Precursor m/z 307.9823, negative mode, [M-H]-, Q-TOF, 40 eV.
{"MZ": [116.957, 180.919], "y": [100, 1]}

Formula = C10H12ClNO4S2
Precursor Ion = C10H11ClNO4S2-
Fragments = 116.957 C4H2ClS-
Smiles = CC1CCC(C(=O)O)N1S(=O)(=O)c1sccc1Cl
